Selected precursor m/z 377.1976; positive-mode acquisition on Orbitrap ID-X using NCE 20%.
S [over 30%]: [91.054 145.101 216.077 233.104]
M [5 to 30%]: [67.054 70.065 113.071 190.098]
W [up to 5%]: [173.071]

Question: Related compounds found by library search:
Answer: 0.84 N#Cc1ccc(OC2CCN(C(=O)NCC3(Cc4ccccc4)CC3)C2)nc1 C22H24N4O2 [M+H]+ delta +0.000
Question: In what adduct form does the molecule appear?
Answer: [M+H]+
Question: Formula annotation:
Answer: C22H24N4O2
Question: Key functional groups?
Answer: nitrile; urea; benzene ring; pyridine; pyrrolidine
Question: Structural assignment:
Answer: N#Cc1ccc(OC2CCN(C(=O)NC(c3ccccc3)C3CCC3)C2)nc1
